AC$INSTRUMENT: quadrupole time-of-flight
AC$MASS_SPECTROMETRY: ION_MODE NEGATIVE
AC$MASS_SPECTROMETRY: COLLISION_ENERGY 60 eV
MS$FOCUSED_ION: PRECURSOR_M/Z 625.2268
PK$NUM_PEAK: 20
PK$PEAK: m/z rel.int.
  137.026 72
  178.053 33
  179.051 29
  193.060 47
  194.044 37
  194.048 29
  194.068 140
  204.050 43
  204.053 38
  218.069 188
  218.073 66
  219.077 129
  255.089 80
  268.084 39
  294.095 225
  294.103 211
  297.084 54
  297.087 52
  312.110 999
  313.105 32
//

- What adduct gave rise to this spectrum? [2M-H]-
- Which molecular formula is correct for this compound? C15H15N5O3
- Label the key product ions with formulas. 312.110 C15H14N5O3-; 218.069 C9H8N5O2-; 194.068 C7H8N5O2-
- double_bond_equivalents: 11
- Give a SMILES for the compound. Cn1c(=O)c2c(nc3n2CCN3c2ccccc2O)n(C)c1=O
- Molecule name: 8-(2-hydroxyphenyl)-1,3-dimethyl-1H,2H,3H,4H,6H,7H,8H-imidazo[1,2-g]purine-2,4-dione
